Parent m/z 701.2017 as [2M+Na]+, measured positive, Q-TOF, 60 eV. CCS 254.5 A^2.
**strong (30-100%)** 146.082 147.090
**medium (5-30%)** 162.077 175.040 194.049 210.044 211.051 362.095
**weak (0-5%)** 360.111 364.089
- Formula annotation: C15H18FN3O3S
- Major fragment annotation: 211.051 C7H12N2NaO2S+; 147.090 C7H12N2Na+
- What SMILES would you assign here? CCC(C)n1cnc(S(=O)(=O)N2CCOc3cccc(F)c32)c1
